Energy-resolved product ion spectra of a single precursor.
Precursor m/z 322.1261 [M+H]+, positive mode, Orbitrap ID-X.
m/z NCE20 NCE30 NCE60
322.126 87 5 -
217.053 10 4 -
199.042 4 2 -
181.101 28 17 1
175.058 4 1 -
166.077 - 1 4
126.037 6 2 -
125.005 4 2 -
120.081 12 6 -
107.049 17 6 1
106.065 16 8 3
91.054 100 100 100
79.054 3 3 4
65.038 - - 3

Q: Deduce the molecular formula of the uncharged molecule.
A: C20H19NOS
Q: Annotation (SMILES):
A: O=C(Cc1cccs1)N(Cc1ccccc1)Cc1ccccc1
